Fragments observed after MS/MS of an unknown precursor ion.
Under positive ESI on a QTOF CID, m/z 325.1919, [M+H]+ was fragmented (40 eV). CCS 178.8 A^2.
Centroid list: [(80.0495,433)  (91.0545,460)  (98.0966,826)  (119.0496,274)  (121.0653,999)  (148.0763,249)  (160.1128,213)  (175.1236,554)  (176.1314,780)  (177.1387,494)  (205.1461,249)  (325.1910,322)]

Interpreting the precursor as [M+H]+ gives M = 325.1919 - 1.0073, i.e. 324.1846 Da.
Accurate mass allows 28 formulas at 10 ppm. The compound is C20H24N2O2 (+2.6 ppm, 10 rings plus double bonds).
Breaking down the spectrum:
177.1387 C11H17N2+, loss of C9H8O2
176.1314 C11H16N2+, loss of C9H9O2
175.1236 C11H15N2+, loss of C9H10O2
121.0653 C8H9O+, loss of C12H16N2O
98.0966 C6H12N+, loss of C14H13NO2
Everything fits COc1ccccc1CC(=O)N1CCCCCC1c1ccncc1, a C20H24N2O2 molecule.
